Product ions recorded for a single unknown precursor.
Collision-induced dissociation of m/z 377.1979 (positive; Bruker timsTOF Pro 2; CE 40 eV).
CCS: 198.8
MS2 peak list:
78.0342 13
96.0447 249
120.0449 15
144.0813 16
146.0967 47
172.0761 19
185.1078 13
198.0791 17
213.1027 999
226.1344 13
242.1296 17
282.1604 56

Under [M+H]+, neutral M equals 377.1979 - 1.0073 = 376.1906 Da.
70 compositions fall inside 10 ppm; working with C22H24N4O2 (+1.9 ppm; RDBE 13).
The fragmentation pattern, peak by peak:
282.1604 C17H20N3O+, loss of C5H5NO
213.1027 C13H13N2O+, loss of C9H12N2O
96.0447 C5H6NO+, loss of C17H19N3O
Substructures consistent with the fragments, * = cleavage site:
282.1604 *C1CCN(C(=O)c2cnn(-c3cc(C)ccc3C)c2C)C1
213.1027 *C(=O)c1cnn(-c2cc(C)ccc2C)c1C
96.0447 *Oc1cccnc1
Confirmed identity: 3-({1-[1-(2,5-dimethylphenyl)-5-methyl-1H-pyrazole-4-carbonyl]pyrrolidin-3-yl}oxy)pyridine, C22H24N4O2, Cc1ccc(C)c(-n2ncc(C(=O)N3CCC(Oc4cccnc4)C3)c2C)c1
